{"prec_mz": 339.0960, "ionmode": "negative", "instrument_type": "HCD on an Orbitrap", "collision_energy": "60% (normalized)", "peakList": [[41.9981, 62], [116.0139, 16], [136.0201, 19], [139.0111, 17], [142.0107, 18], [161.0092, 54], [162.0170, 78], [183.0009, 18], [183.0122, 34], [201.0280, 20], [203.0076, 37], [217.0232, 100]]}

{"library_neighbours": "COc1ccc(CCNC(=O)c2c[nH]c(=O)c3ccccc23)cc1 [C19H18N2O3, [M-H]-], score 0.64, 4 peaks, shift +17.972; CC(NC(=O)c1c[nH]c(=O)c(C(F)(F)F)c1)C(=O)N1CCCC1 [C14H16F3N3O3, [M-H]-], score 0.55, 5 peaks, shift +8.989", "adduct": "[M-H]-", "candidate_formulas": "C16H15F3N2O3 (-0.6 ppm), C19H14F2N2O2 (+2.8 ppm), C11H13FN8O4 (-3.2 ppm), C9H12F4N8O2 (+3.9 ppm), C11H18F2N4O4S (+4.7 ppm); 45 CHNOPSFCl formulas within 5 ppm", "formula": "C16H15F3N2O3", "precursor_ion": "C16H14F3N2O3-", "diagnostic_ions": "41.9981 = cyanate", "smiles": "CC(O)(CNC(=O)c1c[nH]c(=O)c(C(F)(F)F)c1)c1ccccc1"}
